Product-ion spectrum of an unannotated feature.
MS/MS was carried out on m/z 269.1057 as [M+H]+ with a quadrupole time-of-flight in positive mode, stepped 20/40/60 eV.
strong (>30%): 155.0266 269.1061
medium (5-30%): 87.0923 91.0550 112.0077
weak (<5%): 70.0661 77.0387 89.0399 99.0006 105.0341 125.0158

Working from [M+H]+: M = 269.1057 - 1.0073 = 268.0984 Da.
A 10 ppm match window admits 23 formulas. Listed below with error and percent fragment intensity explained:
C13H17ClN2O2 +2.1 ppm, 100%
C12H17N2O3P +2.8 ppm, 100%
C11H16N4O2S -3.6 ppm, 100%
C11H13FN4O3 +4.7 ppm, 100%
Fragment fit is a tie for C13H17ClN2O2 and C12H17N2O3P. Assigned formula C13H17ClN2O2 (+2.1 ppm, RDBE 6).
Identify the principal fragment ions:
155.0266 C8H8ClO+, loss of C5H10N2O
112.0077 C6H5Cl+, loss of C7H13N2O2
105.0341 C7H5O+, loss of C6H13ClN2O
91.0550 C7H7+, loss of C6H11ClN2O2; benzyl/tropylium
87.0923 C4H11N2+, loss of C9H7ClO2
70.0661 C4H8N+, loss of C9H10ClNO2; pyrrolinium (proline/pyrrolidine immonium)
Substructure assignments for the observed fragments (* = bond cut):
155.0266 *Cc1ccc(OC)cc1Cl
112.0077 *c1ccc(*)c(Cl)c1
105.0341 *c1ccc(OC)cc1*
87.0923 *N1CCC(N)C1
Confirmed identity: 1-(3-aminopyrrolidin-1-yl)-2-(2-chloro-4-methoxyphenyl)ethan-1-one, C13H17ClN2O2, NC1CCN(C(=O)Cc2ccc(OC)cc2Cl)C1
